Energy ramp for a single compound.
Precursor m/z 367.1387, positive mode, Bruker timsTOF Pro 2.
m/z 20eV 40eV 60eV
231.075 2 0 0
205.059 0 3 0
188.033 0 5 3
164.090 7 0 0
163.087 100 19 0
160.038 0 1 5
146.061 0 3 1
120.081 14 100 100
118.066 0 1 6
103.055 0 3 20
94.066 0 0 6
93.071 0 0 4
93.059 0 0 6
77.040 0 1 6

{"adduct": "[M+H]+", "formula": "C17H17F3N4O2", "smiles": "Cc1nc(C(F)(F)F)ccc1C(=O)NC(C)c1ccc(NC(N)=O)cc1"}
